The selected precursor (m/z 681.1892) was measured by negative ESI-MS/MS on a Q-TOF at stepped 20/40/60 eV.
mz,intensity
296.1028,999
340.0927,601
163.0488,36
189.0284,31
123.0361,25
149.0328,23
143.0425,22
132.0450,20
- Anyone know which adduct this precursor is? [2M-H]-
- Deduce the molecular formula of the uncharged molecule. C15H14F3N3O3
- Key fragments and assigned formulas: 189.0284 C7H4F3N2O-, 163.0488 C6H6F3N2-
- Groups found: carboxylic acid; amide; benzene ring; pyrazole; trifluoromethyl
- Annotation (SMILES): Cc1cn(CC(=O)Nc2cccc(CC(=O)O)c2)nc1C(F)(F)F
